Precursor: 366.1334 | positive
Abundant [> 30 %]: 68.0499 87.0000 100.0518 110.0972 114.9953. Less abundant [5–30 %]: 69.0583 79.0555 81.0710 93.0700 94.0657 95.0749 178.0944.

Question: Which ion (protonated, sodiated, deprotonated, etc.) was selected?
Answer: [M+H]+
Question: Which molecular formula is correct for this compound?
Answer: C16H20ClN5O3
Question: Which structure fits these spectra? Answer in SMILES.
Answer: Cn1c(C2C(C3CC3)CCN2C(=O)NCc2ccc(Cl)o2)n[nH]c1=O
Question: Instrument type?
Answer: Bruker timsTOF Pro 2
Question: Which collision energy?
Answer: 60 eV
Question: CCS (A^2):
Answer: 182.6
